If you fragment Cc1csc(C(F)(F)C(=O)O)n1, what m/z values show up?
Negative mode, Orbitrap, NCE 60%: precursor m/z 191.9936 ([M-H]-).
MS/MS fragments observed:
52.0188 67
70.9956 12
98.0065 100
